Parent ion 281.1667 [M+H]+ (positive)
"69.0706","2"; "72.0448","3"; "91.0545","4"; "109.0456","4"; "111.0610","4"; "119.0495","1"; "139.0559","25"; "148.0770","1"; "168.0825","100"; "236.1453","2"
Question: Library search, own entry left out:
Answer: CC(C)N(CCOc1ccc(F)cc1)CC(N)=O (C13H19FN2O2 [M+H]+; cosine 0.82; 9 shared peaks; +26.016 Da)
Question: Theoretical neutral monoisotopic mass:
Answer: 280.1587
Question: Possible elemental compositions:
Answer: C17H25ClO (+0.1 ppm), C8H21FN8S (+0.1 ppm), C15H21FN2O2 (+2.6 ppm), C10H24N4O3S (+9.0 ppm); 13 CHNOPSFCl formulas within 10 ppm
Question: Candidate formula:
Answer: C15H21FN2O2
Question: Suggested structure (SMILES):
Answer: NC(=O)CN(CCOc1ccccc1F)C1CCCC1
Question: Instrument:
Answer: Bruker timsTOF Pro 2
Question: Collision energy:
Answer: 40 eV
Question: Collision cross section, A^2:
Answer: 163.9
